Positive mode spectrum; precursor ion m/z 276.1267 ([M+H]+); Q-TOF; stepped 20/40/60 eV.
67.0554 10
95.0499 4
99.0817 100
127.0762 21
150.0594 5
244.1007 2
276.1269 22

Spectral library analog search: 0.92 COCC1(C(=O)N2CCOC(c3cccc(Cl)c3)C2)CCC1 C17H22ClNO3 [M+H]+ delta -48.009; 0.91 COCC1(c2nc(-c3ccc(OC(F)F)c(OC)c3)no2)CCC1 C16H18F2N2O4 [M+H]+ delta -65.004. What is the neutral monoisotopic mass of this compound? 275.1191. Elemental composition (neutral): C12H21NO4S. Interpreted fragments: 150.0594 C5H12NO2S+, 127.0762 C7H11O2+, 99.0817 C6H11O+, 95.0499 C6H7O+, 67.0554 C5H7+. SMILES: COCC1(C(=O)N2CCCS(=O)(=O)CC2)CCC1.
